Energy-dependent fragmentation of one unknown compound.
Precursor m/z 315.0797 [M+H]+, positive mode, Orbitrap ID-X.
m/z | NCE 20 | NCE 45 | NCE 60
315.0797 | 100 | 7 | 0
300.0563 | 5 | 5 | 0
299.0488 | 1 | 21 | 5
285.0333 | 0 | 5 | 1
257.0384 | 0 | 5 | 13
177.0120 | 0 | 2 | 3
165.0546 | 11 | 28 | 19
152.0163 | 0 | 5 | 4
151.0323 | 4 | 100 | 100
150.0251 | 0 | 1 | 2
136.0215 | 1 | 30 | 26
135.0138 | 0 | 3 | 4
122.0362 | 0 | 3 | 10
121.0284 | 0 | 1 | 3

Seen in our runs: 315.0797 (C16H15N2O3S+) tops the low-energy scan, 151.0323 (C7H7N2S+) tops the high-energy scan.
Fragments	299.0488 C15H11N2O3S+; 257.0384 C13H9N2O2S+; 165.0546 C9H9O3+; 151.0323 C7H7N2S+; 136.0215 C7H6NS+
Formula	C16H14N2O3S
Smiles	COc1cccc(C(=O)Nc2ccc3ncsc3c2)c1OC
Name	N-(1,3-benzothiazol-6-yl)-2,3-dimethoxybenzamide
